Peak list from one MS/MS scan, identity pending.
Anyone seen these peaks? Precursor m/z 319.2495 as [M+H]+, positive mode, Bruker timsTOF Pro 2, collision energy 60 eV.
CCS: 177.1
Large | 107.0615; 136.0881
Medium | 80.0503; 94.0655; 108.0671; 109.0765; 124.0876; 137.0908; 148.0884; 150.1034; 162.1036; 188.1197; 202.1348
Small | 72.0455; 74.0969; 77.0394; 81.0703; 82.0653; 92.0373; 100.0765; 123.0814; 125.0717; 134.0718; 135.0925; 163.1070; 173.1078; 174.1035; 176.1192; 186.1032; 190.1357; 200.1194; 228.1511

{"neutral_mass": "318.2420", "precursor_ion": "C18H31N4O+", "fragments": "188.1197 C11H14N3+; 162.1036 C9H12N3+; 150.1034 C8H12N3+; 136.0881 C7H10N3+; 124.0876 C6H10N3+; 107.0615 C6H7N2+; 94.0655 C6H8N+; 80.0503 C5H6N+", "formula": "C18H30N4O", "rdbe": "6", "groups": "amide; aniline nitrogen; piperidine; pyrimidine", "smiles": "CCN(CC)C(=O)CCC1CCN(c2ncc(C)c(C)n2)CC1", "name": "3-[1-(4,5-dimethylpyrimidin-2-yl)piperidin-4-yl]-N,N-diethylpropanamide"}
